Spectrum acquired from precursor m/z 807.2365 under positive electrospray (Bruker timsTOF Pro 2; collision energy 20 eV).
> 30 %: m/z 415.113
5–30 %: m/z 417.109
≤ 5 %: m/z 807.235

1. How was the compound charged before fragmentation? [2M+Na]+
2. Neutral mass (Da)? 392.1228
3. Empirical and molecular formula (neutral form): C19H24N2O3S2
